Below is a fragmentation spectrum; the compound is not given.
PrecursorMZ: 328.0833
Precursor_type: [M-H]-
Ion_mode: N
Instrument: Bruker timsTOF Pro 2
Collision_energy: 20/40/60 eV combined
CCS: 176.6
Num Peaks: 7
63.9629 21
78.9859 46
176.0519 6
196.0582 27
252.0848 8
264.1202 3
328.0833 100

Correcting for [M-H]-, the parent compound comes out at 328.0833 + 1.0073 = 329.0906 Da.
Formula: C15H17F2NO3S, +2.6 ppm, RDBE 7 (one of 63 candidates at 10 ppm).
Fragment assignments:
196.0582 C10H8F2NO-, loss of C5H8O2S
176.0519 C10H7FNO-, loss of C5H9FO2S
78.9859 CH3O2S-, loss of C14H13F2NO
63.9629 O2S-, loss of C15H16F2NO
The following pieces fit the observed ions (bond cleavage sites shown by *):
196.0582 *NC(=O)C1CC1c1cccc(F)c1F
This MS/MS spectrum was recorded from CC1(NC(=O)C2CC2c2cccc(F)c2F)CCS(=O)(=O)C1, which has the formula C15H17F2NO3S.
